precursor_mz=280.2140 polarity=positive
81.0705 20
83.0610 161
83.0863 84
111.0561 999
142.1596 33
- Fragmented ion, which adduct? [M+H]+
- Write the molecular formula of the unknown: C14H25N5O
- Annotate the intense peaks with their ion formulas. 142.1596 C9H20N+; 83.0863 C6H11+
- DBE: 5
- Translate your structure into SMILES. n1(CCN)cc(C(=O)NCCCC2CCCCC2)nn1
- What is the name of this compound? 1-(2-aminoethyl)-N-(3-cyclohexylpropyl)-1H-1,2,3-triazole-4-carboxamide
- Instrument: Bruker timsTOF Pro 2
- CE: 40 eV
- CCS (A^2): 179.1
